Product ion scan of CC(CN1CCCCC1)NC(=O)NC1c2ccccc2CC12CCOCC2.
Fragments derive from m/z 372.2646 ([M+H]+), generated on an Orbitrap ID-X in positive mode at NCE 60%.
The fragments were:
msms = [(126.127,71),(128.062,14),(129.070,12),(131.085,15),(141.070,17),(143.085,100),(169.101,16),(169.133,27)]
